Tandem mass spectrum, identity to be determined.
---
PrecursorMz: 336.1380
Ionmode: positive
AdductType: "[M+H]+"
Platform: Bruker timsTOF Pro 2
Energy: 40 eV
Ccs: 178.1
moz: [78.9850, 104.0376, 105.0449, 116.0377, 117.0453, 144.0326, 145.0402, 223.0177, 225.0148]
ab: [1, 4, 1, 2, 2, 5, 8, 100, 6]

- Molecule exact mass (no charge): 335.1304
- Write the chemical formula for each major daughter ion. 223.0177 C9H7N2O3S+, 145.0402 C8H5N2O+, 144.0326 C8H4N2O+
- The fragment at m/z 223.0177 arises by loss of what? C7H15N
- what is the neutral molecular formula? C16H21N3O3S
- Best-matching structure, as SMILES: CC(C)C1CCCN1C(=O)c1nc(S(C)(=O)=O)n2ccccc12
